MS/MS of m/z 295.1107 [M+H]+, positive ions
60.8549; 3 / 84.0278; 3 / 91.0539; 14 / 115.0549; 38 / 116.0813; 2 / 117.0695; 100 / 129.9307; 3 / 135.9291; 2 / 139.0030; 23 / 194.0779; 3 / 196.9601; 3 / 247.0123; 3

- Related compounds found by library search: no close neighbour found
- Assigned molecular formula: C14H18N2O3S
- Best-matching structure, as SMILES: O=C(NC1CCS(=O)(=O)C1)NC1CCc2ccccc21
- MS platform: Bruker timsTOF Pro 2
- CE: 60 eV
- Collision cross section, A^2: 245.1
